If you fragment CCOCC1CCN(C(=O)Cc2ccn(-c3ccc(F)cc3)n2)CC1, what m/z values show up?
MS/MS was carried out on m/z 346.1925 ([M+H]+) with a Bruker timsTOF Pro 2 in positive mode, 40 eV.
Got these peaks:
TALL, over 30%: m/z 98.0971 175.0674
MEDIUM, 5 to 30%: m/z 144.1390
SHORT, up to 5%: m/z 148.0563 203.0616 135.0483
CCS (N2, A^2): 190.0
